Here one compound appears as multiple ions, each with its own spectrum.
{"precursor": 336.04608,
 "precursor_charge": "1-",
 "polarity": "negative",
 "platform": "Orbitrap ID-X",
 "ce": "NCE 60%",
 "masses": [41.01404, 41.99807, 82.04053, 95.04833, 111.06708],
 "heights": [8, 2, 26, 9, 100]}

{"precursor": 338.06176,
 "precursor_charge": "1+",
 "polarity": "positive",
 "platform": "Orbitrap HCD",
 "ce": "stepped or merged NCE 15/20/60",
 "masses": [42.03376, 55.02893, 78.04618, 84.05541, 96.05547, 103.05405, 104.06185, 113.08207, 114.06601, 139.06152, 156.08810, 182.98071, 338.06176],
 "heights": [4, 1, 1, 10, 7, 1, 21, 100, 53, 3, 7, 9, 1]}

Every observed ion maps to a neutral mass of 337.0534 from 336.04608 as [M-H]-; 337.0545 from 338.06176 as [M+H]+.
- Proposed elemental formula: C13H16BrN5O
- Product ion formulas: from the [M+H]+ precursor, 182.98071 C8H8Br+, 156.08810 C5H10N5O+, 113.08207 C4H9N4+, 104.06185 C8H8+, 84.05541 C3H6N3+
- 2D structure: Cc1nc(CNC(=O)NC(C)c2ccc(Br)cc2)n[nH]1
